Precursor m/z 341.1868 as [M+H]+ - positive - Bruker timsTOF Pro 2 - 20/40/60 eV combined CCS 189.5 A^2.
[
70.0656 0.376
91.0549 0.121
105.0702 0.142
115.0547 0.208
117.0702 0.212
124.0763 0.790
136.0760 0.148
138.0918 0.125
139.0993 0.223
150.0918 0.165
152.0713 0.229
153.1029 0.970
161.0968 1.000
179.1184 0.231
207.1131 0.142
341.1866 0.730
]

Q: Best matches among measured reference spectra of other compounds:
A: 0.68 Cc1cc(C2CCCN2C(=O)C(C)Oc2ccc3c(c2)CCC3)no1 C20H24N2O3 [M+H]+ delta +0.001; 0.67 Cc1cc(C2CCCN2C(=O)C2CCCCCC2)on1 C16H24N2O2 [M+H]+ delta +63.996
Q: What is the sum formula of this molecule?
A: C20H24N2O3
Q: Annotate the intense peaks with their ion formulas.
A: 179.1184 C10H15N2O+; 161.0968 C11H13O+; 153.1029 C8H13N2O+; 139.0993 C8H13NO+; 124.0763 C7H10NO+; 117.0702 C9H9+; 115.0547 C9H7+; 70.0656 C4H8N+
Q: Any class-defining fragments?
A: 70.0656 = pyrrolinium (proline/pyrrolidine immonium)
Q: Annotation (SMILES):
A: N1(C(=O)C(C)Oc2ccc3c(c2)CCC3)CCCC1c1cc(C)no1
